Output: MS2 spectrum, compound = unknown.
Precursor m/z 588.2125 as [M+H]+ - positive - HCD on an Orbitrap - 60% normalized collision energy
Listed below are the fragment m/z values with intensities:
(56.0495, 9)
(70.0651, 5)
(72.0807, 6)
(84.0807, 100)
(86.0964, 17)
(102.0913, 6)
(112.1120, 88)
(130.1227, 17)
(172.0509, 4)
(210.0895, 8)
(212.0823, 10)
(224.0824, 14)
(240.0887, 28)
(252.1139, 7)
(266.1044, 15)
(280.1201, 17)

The [M+H]+ assignment implies a neutral mass of 588.2125 - 1.0073 = 587.2052 Da.
Mass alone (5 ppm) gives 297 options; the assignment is C26H31FN7O6P, error -0.9 ppm, RDBE 15.
Peak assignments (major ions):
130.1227 C7H16NO+, loss of C19H16FN6O5P
112.1120 C7H14N+, loss of C19H18FN6O6P
102.0913 C5H12NO+, loss of C21H20FN6O5P
86.0964 C5H12N+, loss of C21H20FN6O6P
84.0807 C5H10N+, loss of C21H22FN6O6P
72.0807 C4H10N+, loss of C22H22FN6O6P
70.0651 C4H8N+, loss of C22H24FN6O6P
56.0495 C3H6N+, loss of C23H26FN6O6P
Q: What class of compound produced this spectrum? Benzodiazines
The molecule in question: Barasertib (C26H31FN7O6P), SMILES CCN(CCCOc1ccc2c(Nc3cc(CC(=O)Nc4cccc(F)c4)[nH]n3)ncnc2c1)CCOP(=O)(O)O.
